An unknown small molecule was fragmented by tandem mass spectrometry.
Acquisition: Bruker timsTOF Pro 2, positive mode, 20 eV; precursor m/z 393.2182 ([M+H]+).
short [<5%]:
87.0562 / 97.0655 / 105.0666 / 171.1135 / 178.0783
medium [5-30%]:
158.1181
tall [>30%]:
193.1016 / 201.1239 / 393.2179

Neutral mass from [M+H]+: 393.2182 - 1.0073 = 392.2109 Da.
For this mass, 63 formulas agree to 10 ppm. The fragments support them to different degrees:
C17H28N8OS +0.6 ppm, 100%
C14H29FN8O2S -2.3 ppm, 99%
C24H28N2O3 +2.4 ppm, 100%
C14H26F2N8O3 +3.4 ppm, 99%
C18H29N6O2P +5.0 ppm, 100%
Rather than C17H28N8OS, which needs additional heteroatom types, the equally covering C24H28N2O3 is selected (+2.4 ppm, RDBE 12).
Taking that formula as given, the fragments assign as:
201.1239 C9H17N2O3+, loss of C15H12
193.1016 C15H13+, loss of C9H16N2O3
158.1181 C8H16NO2+, loss of C16H13NO
97.0655 C6H9O+, loss of C18H20N2O2
Which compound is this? N-(6-phenyl-2,3-dihydro-1H-inden-1-yl)-1,9-dioxa-4-azaspiro[5.5]undecane-4-carboxamide, C24H28N2O3, SMILES O=C(NC1CCc2ccc(-c3ccccc3)cc21)N1CCOC2(CCOCC2)C1.
